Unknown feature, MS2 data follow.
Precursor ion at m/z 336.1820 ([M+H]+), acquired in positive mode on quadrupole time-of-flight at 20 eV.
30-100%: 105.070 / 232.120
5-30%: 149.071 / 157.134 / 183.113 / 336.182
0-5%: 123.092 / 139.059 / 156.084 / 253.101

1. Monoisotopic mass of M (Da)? 335.1746
2. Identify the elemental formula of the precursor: C19H22N5O+
3. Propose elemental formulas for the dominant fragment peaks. 232.120 C11H14N5O+, 149.071 C8H9N2O+, 105.070 C8H9+
4. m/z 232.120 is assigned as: C11H14N5O+
5. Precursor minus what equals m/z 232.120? C8H8
6. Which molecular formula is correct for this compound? C19H21N5O
7. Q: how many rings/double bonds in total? 12
8. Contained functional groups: amide; benzene ring; pyrazole
9. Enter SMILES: CC(c1ccccc1)n1cc(NC(=O)c2cn(C)nc2C2CC2)cn1
10. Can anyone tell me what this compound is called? 3-cyclopropyl-1-methyl-N-[1-(1-phenylethyl)-1H-pyrazol-4-yl]-1H-pyrazole-4-carboxamide
